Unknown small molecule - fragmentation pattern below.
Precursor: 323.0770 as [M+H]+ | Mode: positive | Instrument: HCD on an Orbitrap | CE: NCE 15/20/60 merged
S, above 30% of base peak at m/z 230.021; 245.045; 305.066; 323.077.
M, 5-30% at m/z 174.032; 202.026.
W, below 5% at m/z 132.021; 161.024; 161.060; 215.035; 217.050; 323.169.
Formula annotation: C15H14O8. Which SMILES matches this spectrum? COC(=O)c1c(O)c(O)cc2oc3c(c(=O)c12)COC(C)(O)C3.
